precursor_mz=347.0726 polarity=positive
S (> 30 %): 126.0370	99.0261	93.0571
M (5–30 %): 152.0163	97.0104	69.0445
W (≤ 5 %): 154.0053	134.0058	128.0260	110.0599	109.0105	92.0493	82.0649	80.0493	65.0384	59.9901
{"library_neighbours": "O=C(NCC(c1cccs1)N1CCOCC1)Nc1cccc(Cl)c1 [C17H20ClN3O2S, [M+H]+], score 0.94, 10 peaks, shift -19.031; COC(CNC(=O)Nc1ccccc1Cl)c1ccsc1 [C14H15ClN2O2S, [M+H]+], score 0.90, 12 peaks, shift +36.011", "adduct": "[M+H]+", "neutral_mass": "346.0655", "formula": "C16H15ClN4OS", "fragments": "152.0163 C7H6NOS+, 126.0370 C6H8NS+, 99.0261 C5H7S+, 97.0104 C5H5S+, 93.0571 C6H7N+", "name": "1-(2-chlorophenyl)-3-[2-(1H-pyrazol-1-yl)-2-(thiophen-3-yl)ethyl]urea", "smiles": "O=C(NCC(c1ccsc1)n1cccn1)Nc1ccccc1Cl", "instrument": "Orbitrap ID-X", "collision_energy": "NCE 60"}
